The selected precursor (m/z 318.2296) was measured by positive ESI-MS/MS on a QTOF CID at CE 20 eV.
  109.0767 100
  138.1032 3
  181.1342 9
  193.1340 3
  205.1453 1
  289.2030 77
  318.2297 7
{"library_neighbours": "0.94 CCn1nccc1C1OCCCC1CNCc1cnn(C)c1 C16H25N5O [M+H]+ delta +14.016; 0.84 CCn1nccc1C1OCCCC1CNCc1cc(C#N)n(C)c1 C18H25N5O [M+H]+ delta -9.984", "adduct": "[M+H]+", "candidate_formulas": "C14H28FN5O2 (-1.2 ppm), C17H27N5O (+2.4 ppm), C17H35NS2 (+3.9 ppm), C16H31NO5 (+6.6 ppm); 8 CHNOPSFCl formulas within 10 ppm", "formula": "C17H27N5O", "rdbe": "7", "smiles": "CCn1nccc1C1OCCCC1CNCc1c(C)cnn1C"}
